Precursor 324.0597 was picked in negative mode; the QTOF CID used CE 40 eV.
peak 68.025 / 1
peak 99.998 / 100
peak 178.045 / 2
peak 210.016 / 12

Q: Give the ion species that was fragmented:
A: [M-H]-
Q: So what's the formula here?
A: C12H15N5O2S2
Q: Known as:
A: [3-({4-[2-(thiophen-2-yl)ethyl]-4H-1,2,4-triazol-3-yl}sulfanyl)propanoyl]urea
Q: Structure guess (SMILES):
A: NC(=O)NC(=O)CCSc1nncn1CCc1cccs1
